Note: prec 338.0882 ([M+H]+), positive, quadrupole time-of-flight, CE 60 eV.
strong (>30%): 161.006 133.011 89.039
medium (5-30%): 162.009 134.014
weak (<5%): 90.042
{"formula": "C16H19NO3S2", "smiles": "CS(=O)(=O)C1CCCN(C(=O)c2cc3ccccc3s2)CC1"}
